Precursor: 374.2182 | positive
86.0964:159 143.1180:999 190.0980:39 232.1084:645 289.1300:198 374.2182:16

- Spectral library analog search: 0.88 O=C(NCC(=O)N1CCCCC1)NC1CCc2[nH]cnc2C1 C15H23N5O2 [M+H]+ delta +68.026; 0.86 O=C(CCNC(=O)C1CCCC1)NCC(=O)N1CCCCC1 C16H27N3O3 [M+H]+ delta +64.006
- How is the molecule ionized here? [M+H]+
- Formula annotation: C19H27N5O3
- Formula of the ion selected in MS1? C19H28N5O3+
- Assigned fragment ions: 289.1300 C14H17N4O3+; 232.1084 C12H14N3O2+; 143.1180 C7H15N2O+
- Translate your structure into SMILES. Cc1nn(C)c2[nH]c(=O)c(CCC(=O)NCC(=O)N3CCCCC3)c(C)c12
- Which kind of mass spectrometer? Orbitrap ID-X
- Which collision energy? NCE 20%
